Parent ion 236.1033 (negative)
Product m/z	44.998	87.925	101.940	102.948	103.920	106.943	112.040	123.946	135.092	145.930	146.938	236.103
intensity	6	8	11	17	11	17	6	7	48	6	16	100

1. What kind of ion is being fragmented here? [M-H]-
2. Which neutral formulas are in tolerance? C9H17F2N3S (-2.3 ppm), C11H15N3O3 (-3.2 ppm), C11H18ClF2N (+4.2 ppm); 4 CHNOPSFCl formulas within 5 ppm
3. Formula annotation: C11H15N3O3
4. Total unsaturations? 6
5. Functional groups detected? carboxylic acid, lactam, pyrazole
6. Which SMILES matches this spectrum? Cc1c(C2C(C(=O)O)CC(=O)N2C)cnn1C
7. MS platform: Orbitrap ID-X
8. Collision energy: NCE 30%
